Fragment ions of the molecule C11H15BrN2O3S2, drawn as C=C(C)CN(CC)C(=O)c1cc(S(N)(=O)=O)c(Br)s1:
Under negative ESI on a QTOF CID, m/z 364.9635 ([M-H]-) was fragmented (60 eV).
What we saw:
<77.966, 6>
<78.920, 100>
<79.973, 27>
<107.968, 17>
<134.005, 2>
<135.988, 8>
<165.027, 3>
<176.016, 2>
Ion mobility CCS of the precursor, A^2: 174.2
